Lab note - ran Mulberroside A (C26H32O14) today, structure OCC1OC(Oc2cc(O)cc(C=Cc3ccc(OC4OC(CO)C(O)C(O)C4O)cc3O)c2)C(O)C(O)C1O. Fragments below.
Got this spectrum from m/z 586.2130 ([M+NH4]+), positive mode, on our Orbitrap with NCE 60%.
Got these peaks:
{"peak_list": [[85.028, 29, "C4H5O2+"], [107.049, 92, "C7H7O+"], [111.044, 13, "C6H7O2+"], [123.044, 15, "C7H7O2+"], [135.044, 100, "C8H7O2+"], [136.052, 14, "C8H8O2+"], [157.065, 18], [161.060, 76, "C10H9O2+"], [171.081, 9], [175.076, 8], [181.065, 46, "C13H9O+"], [199.076, 57, "C13H11O2+"], [203.071, 9, "C12H11O3+"], [209.060, 21, "C14H9O2+"], [227.071, 50, "C14H11O3+"], [245.081, 50, "C14H13O4+"]]}
